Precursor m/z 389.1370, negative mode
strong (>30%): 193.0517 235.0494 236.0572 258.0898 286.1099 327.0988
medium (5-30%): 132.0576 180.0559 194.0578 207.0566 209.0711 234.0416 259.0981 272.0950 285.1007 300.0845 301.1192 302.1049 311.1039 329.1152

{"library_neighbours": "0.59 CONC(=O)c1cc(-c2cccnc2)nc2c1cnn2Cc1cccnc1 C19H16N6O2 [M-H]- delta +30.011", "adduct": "[M-H]-", "formula": "C20H18N6O3", "fragments": "327.0988 C18H11N6O-; 311.1039 C18H11N6-; 286.1099 C17H12N5-; 236.0572 C12H6N5O-; 193.0517 C11H5N4-", "smiles": "O=C(NOCCO)c1cc(-c2cccnc2)nc2c1cnn2Cc1cccnc1", "name": "N-(2-hydroxyethoxy)-6-(pyridin-3-yl)-1-[(pyridin-3-yl)methyl]-1H-pyrazolo[3,4-b]pyridine-4-carboxamide", "instrument": "Bruker timsTOF Pro 2", "collision_energy": "40 eV", "ccs": "202.8"}
